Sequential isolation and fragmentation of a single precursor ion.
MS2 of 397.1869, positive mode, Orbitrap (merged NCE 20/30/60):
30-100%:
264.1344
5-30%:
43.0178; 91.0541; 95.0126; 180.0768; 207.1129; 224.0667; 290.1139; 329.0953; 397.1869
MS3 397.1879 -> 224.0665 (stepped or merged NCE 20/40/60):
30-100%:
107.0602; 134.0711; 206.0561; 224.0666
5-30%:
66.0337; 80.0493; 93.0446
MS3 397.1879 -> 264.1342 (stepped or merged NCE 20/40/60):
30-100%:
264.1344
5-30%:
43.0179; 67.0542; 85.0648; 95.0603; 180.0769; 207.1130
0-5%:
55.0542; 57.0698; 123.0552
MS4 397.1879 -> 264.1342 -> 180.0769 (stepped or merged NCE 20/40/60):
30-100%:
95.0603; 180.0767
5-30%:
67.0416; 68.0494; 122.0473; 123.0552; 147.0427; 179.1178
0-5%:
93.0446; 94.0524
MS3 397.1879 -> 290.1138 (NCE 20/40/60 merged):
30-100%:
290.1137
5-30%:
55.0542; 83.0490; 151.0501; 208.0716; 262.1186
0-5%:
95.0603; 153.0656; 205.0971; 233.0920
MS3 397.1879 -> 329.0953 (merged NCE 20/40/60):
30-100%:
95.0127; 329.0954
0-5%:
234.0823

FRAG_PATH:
C21H25N4O4+ -(C8H7NO)-> C13H18N3O3+ -(C5H8O)-> C8H10N3O2+
C21H25N4O4+ -(C7H9N)-> C14H16N3O4+
ADDUCT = [M+H]+
FORMULA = C21H24N4O4
SMILES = Cn1c(=O)c2cc(C(=O)NCc3ccccc3)n(CC3CCCO3)c2n(C)c1=O
